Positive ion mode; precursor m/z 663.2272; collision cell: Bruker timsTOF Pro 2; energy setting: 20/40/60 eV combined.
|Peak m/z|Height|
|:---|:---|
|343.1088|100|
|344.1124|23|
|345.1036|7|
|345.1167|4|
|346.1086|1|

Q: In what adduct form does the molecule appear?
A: [2M+Na]+
Q: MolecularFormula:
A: C16H20N2O3S
